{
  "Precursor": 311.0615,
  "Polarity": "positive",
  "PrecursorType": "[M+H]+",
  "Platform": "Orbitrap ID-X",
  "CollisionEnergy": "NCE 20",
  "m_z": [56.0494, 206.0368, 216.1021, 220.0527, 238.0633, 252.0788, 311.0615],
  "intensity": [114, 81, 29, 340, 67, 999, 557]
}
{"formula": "C14H15ClN2O2S", "smiles": "COC(=O)C1=C(C)N(C)C(=S)NC1c1ccccc1Cl"}
